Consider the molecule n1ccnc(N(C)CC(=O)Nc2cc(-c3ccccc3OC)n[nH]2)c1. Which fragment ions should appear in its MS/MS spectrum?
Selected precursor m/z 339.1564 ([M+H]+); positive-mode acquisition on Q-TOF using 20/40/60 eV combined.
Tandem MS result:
TALL [>30%] at m/z 122.0723 [C6H8N3+], 150.0669 [C7H8N3O+].
MEDIUM [5-30%] at m/z 81.0462 [C4H5N2+], 190.0984 [C10H12N3O+].
SHORT [<5%] at m/z 79.0304 [C4H3N2+], 95.0616, 175.0755, 202.0982 [C11H12N3O+].
CCS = 184.4
